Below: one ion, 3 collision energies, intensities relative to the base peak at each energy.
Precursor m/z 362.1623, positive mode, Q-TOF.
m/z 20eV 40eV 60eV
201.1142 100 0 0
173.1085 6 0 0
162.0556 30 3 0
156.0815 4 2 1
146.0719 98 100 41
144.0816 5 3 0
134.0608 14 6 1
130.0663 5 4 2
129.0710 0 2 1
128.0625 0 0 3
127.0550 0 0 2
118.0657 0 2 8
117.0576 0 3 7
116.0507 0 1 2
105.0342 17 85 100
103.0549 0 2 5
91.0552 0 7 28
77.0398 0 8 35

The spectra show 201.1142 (C11H13N4+) as the strongest signal at low energy, with 105.0342 (C7H5O+) taking its place at high energy.
Adduct	[M+H]+
Fragments	201.1142 C11H13N4+, 162.0556 C9H8NO2+, 146.0719 C8H8N3+, 134.0608 C8H8NO+, 105.0342 C7H5O+, 77.0398 C6H5+
Formula	C20H19N5O2
Smiles	O=C(NCC(=O)N1CC(n2cc(-c3ccccc3)nn2)C1)c1ccccc1
Name	N-{2-oxo-2-[3-(4-phenyl-1H-1,2,3-triazol-1-yl)azetidin-1-yl]ethyl}benzamide
